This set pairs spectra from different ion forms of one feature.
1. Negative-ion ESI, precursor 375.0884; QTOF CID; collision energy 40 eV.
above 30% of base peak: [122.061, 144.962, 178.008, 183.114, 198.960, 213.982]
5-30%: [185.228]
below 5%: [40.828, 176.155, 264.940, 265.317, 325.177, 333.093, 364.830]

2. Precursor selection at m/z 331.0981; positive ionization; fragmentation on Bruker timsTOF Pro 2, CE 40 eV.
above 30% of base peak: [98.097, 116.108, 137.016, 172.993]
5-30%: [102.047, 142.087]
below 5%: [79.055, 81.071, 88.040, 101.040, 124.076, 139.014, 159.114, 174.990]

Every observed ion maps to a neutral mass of 330.0902 from 375.0884 as [M+HCOO]-, 330.0908 from 331.0981 as [M+H]+.
1. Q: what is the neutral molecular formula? C15H20Cl2N2O2
2. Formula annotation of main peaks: from the [M+H]+ precursor, 172.993 C8H7Cl2+; 137.016 C8H6Cl+; 116.108 C6H14NO+; 102.047 C8H6+; 98.097 C6H12N+
3. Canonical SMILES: CC(NC(=O)N1CCCC(CO)C1)c1ccc(Cl)cc1Cl
